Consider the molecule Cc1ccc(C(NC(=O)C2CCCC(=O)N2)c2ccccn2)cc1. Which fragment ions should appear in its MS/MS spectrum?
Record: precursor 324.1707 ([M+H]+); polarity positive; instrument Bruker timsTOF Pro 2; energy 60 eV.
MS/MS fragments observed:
166.0662 4 C12H8N+
167.0738 100 C12H9N+
180.0816 4 C13H10N+
181.0893 7 C13H11N+
182.0970 7 C13H12N+
